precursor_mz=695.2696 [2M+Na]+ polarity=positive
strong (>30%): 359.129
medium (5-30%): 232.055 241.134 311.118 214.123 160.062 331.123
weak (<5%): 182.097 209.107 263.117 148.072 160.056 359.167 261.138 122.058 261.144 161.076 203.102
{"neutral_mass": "336.1398", "formula": "C16H18F2N4O2", "name": "1-(2,2-difluoro-2-phenylethyl)-4-(3-methoxypyrrolidine-1-carbonyl)-1H-1,2,3-triazole", "smiles": "COC1CCN(C(=O)c2cn(CC(F)(F)c3ccccc3)nn2)C1", "instrument": "Bruker timsTOF Pro 2", "collision_energy": "60 eV", "ccs": "269.2"}
